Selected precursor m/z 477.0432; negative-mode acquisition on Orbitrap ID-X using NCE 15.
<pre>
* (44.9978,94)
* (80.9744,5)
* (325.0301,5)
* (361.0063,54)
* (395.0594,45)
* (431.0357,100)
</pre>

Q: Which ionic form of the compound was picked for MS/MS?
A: [M+HCOO]-
Q: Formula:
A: C14H14ClF5N4O2S
Q: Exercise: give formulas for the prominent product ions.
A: 431.0357 C14H13ClF5N4O2S-, 395.0594 C14H12F5N4O2S-
Q: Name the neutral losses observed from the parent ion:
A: CH2O2 (formic acid from the adduct) to 431.0357
Q: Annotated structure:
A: COCc1nn2c(CN3CC(CC(F)(F)Cl)CC3=O)c(C(F)(F)F)nc2s1
Q: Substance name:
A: Padsevonil
